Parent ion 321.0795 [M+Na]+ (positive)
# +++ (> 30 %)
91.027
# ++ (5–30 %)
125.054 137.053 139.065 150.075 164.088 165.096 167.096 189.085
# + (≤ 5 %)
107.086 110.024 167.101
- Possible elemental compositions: C12H15FN4O2S (+1.0 ppm), C20H11FN2 (-1.2 ppm), C16H20Cl2O (+3.9 ppm), C15H20ClO2P (+4.5 ppm); 43 CHNOPSFCl formulas within 10 ppm
- Write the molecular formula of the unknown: C12H15FN4O2S
- Note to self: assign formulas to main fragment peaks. 189.085 C8H14FN2S+; 91.027 C3H4N2Na+
- SMILES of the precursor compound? CCCNc1cccc(F)c1NS(=O)(=O)c1c[nH]cn1
- Instrument: Bruker timsTOF Pro 2
- Which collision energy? 40 eV
- CCS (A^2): 167.9
